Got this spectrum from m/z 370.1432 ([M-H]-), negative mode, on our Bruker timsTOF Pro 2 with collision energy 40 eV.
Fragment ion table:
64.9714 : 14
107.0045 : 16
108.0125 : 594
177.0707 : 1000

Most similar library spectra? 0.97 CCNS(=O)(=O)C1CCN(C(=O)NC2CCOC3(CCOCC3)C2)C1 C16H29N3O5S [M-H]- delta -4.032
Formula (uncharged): C14H24F3N3O3S
Annotated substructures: sulfonamide; urea; pyrrolidine; trifluoromethyl
Q: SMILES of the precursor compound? CCNS(=O)(=O)C1CCN(C(=O)NCC2(C(F)(F)F)CCCC2)C1
Which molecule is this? 3-(ethylsulfamoyl)-N-{[1-(trifluoromethyl)cyclopentyl]methyl}pyrrolidine-1-carboxamide
